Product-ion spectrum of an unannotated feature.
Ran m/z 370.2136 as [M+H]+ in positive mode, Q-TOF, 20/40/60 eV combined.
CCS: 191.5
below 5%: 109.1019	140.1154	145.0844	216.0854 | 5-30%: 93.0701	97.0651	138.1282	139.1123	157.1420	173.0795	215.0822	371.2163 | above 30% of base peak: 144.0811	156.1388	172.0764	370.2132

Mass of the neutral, [M+H]+ basis: 370.2136 - 1.0073 = 369.2063 Da
Accurate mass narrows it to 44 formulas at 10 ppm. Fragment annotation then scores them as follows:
C14H27N9OS +1.1 ppm, 86%
C21H27N3O3 +2.9 ppm, 89%
C15H28N7O2P +5.7 ppm, 84%
Fragment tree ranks C21H27N3O3 first (+2.9 ppm, RDBE 10).
Interpreting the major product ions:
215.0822 C12H11N2O2+, loss of C9H17NO
172.0764 C11H10NO+, loss of C10H18N2O2
156.1388 C9H18NO+, loss of C12H10N2O2
144.0811 C10H10N+, loss of C11H18N2O3
139.1123 C9H15O+, loss of C12H13N3O2
138.1282 C9H16N+, loss of C12H12N2O3
97.0651 C6H9O+, loss of C15H19N3O2
93.0701 C7H9+, loss of C14H19N3O3
Structural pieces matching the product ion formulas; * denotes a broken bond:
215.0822 *C(=O)NCc1cc2ccccc2n(C)c1=O
172.0764 *Cc1cc2ccccc2n(C)c1=O
156.1388 *N1CC(C)(C)C1C1CCCO1
139.1123 *CC(C)(C)C(*)C1CCCO1
In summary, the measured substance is C1(C2N(C(=O)NCc3cc4ccccc4n(C)c3=O)CC2(C)C)CCCO1, of composition C21H27N3O3.
